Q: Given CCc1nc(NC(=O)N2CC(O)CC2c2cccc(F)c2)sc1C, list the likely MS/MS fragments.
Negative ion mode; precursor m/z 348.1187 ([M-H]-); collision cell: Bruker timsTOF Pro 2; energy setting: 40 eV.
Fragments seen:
141.0493 999 C6H9N2S-
248.0852 863
160.0580 303 C10H7FN-
136.0570 210 C8H7FN-
178.0677 192 C10H9FNO-
162.0726 145 C10H9FN-
126.0387 113 C6H8NS-
95.0302 92 C6H4F-
112.0100 90 C4H4N2S-
121.0459 73 C8H6F-
123.0614 69 C8H8F-
84.0092 60 C3H2NO2-
134.0417 53 C8H5FN-
348.1213 52 C17H19FN3O2S-
84.0460 49 C4H6NO-
150.0728 43 C9H9FN-
CCS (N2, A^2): 189.0
